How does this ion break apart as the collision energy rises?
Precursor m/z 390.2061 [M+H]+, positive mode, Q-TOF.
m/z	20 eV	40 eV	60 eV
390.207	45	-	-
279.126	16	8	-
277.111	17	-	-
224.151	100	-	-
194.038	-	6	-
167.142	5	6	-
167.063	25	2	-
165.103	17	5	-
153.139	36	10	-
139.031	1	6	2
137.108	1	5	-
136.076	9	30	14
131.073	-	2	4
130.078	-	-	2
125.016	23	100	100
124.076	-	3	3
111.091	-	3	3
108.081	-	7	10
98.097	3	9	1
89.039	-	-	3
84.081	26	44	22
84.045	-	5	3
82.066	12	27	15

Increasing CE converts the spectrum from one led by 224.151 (C10H18N5O+) to one led by 125.016 (C7H6Cl+).
Question: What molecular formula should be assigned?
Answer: C20H28ClN5O
Question: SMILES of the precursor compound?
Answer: C1CNCCC1n1nnc(C(=O)N(C)C(c2ccccc2Cl)C(C)C)c1C
